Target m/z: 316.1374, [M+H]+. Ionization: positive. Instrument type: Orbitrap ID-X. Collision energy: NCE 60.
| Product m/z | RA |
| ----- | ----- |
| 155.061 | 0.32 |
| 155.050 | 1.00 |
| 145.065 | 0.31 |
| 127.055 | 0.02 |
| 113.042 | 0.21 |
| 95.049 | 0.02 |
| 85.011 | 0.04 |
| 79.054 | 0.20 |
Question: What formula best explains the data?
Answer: C18H21NO2S
Question: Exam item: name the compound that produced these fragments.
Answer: N-((4-methoxytetrahydro-2H-thiopyran-4-yl)methyl)-1-naphthamide
Question: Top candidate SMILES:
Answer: COC1(CNC(=O)c2cccc3ccccc23)CCSCC1
